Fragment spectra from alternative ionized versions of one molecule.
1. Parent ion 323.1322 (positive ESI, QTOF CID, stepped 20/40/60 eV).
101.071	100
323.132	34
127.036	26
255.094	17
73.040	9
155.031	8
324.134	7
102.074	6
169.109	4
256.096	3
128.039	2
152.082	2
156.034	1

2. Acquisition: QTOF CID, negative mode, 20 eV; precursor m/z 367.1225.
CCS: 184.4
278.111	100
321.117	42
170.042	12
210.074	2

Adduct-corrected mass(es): 322.1249 from 323.1322 as [M+H]+, 322.1243 from 367.1225 as [M+HCOO]-.
- What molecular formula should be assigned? C15H16F2N4O2
- Give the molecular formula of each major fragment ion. from the [M+H]+ precursor, 255.094 C12H13F2N2O2+; 155.031 C8H5F2O+; 127.036 C7H5F2+; 101.071 C4H9N2O+; 73.040 C2H5N2O+
- Which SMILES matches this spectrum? O=C(NCCCn1ccnc1)NC1COc2cc(F)cc(F)c21
- Title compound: 3-(4,6-difluoro-2,3-dihydro-1-benzofuran-3-yl)-1-[3-(1H-imidazol-1-yl)propyl]urea
